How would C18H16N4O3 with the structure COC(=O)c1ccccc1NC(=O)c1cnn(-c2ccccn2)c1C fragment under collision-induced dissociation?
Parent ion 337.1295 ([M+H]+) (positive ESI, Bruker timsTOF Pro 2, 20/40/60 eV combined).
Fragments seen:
BEGIN PEAKS
m_z=337.1301 | intensity=105 | id=C18H17N4O3+
m_z=305.1042 | intensity=23 | id=C17H13N4O2+
m_z=186.0676 | intensity=999 | id=C10H8N3O+
m_z=145.0407 | intensity=71
m_z=131.0616 | intensity=22
m_z=78.0344 | intensity=120 | id=C5H4N+
END PEAKS
